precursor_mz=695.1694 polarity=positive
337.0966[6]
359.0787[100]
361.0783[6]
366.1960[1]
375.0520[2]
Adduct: [2M+Na]+
Neutral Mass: 336.0892
Formula: C14H16N4O4S
Instrument: Bruker timsTOF Pro 2
Collision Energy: 20 eV
Ccs: 246.6
